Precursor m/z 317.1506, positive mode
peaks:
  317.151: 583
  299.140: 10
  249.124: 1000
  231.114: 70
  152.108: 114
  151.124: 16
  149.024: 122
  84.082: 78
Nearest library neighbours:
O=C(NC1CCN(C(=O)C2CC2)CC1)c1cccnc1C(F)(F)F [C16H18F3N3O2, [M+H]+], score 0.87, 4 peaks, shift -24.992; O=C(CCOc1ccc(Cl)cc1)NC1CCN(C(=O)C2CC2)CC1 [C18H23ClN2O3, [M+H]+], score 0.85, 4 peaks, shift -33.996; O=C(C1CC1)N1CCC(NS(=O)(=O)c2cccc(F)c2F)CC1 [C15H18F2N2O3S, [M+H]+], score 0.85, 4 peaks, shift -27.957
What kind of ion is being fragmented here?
[M+H]+
Q: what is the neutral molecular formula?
C17H20N2O4
Determine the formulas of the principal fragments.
249.124 C13H17N2O3+; 231.114 C13H15N2O2+; 152.108 C9H14NO+; 149.024 C8H5O3+; 84.082 C5H10N+
The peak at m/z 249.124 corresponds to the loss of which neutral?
C4H4O
Structural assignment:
O=C(O)c1ccc(C(=O)NC2CCN(C(=O)C3CC3)CC2)cc1
MS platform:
Bruker timsTOF Pro 2
CE:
20 eV
Collision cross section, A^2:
180.4
